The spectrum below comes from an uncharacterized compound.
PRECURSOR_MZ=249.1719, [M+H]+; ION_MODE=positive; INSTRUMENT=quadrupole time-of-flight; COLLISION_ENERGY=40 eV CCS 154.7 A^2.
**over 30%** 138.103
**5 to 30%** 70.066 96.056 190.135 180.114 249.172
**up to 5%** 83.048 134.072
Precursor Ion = C13H21N4O+
Fragments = 190.135 C11H16N3+, 138.103 C7H12N3+, 96.056 C4H6N3+, 83.048 C5H7O+, 70.066 C4H8N+
Formula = C13H20N4O
Rdbe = 6
Groups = amide; pyrrolidine
Smiles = n1nc(C2CCCN2C(C)=O)n2c1CCCCC2
Name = 1-(2-{5H,6H,7H,8H,9H-[1,2,4]triazolo[4,3-a]azepin-3-yl}pyrrolidin-1-yl)ethan-1-one
